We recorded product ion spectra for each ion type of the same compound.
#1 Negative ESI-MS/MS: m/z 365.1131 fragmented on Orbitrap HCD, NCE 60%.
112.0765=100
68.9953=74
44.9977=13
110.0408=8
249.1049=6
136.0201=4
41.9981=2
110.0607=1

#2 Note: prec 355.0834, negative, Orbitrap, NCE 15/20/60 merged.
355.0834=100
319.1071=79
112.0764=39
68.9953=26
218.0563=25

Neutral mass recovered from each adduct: 320.1149 from 365.1131 as [M+HCOO]-, 320.1140 from 355.0834 as [M+Cl]-.
FORMULA: C14H16F4N2O2
FRAGMENTS: from the [M+Cl]- precursor, 319.1071 C14H15F4N2O2-, 112.0764 C6H10NO-, 68.9953 CF3-
SMILES: O=C(Nc1cccc(F)c1)N1CCC(C(O)C(F)(F)F)CC1
